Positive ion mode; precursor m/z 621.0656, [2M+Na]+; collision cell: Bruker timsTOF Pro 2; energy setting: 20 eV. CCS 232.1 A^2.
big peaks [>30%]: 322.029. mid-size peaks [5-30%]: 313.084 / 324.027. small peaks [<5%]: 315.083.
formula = C11H8ClF2N5O
